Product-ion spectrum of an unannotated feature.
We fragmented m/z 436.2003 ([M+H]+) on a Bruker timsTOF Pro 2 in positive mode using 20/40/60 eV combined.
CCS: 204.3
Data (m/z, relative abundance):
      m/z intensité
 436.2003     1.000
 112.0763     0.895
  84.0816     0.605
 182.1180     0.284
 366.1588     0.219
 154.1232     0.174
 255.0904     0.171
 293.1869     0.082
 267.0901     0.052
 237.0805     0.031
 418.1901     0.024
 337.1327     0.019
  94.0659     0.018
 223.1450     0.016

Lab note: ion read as [M+H]+, so M = 436.2003 - 1.0073 = 435.1930 Da.
Of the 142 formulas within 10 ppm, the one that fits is C22H30ClN3O4 (+1.2 ppm, RDBE 9).
What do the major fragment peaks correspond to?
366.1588 C18H25ClN3O3+, loss of C4H6O
182.1180 C10H16NO2+, loss of C12H15ClN2O2
154.1232 C9H16NO+, loss of C13H15ClN2O3
112.0763 C6H10NO+, loss of C16H21ClN2O3
84.0816 C5H10N+, loss of C17H21ClN2O4; tetrahydropyridinium (piperidine type)
Annotation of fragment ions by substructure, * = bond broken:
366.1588 *N1CCCC(C(=O)N2CCC(C(=O)Nc3cc(Cl)ccc3O)CC2)C1
182.1180 *C(=O)C1CCCN(C(=O)CCC)C1
154.1232 *C1CCCN(C(=O)CCC)C1
This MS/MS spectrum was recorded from CCCC(=O)N1CCCC(C(=O)N2CCC(C(=O)Nc3cc(Cl)ccc3O)CC2)C1, which has the formula C22H30ClN3O4.
